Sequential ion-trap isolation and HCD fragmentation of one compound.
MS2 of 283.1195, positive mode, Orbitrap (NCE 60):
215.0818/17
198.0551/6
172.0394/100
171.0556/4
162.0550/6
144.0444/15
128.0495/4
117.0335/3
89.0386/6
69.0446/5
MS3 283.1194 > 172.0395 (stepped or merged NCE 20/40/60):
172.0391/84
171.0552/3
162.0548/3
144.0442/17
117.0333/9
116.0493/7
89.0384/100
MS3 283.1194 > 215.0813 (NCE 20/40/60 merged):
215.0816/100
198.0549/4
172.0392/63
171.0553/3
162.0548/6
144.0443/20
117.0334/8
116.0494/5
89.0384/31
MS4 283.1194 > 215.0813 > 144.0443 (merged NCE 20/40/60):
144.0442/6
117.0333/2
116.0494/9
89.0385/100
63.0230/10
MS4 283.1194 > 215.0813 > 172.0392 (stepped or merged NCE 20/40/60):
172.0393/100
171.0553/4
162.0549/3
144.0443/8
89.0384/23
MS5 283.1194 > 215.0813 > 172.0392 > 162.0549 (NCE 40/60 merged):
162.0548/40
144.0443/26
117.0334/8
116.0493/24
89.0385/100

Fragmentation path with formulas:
C15H15N4O2+ -(C5H9N3)-> C10H6NO2+
C15H15N4O2+ -(C3H4N2)-> C12H11N2O2+ -(C3H5NO)-> C9H6NO+
C15H15N4O2+ -(C3H4N2)-> C12H11N2O2+ -(C2H5N)-> C10H6NO2+
- Ion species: [M+H]+
- What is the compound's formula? C15H14N4O2
- What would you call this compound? EiM08-40244
- SMILES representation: c1ccc2c(=O)[nH]cc(C(=O)NCCn3ccnc3)c2c1
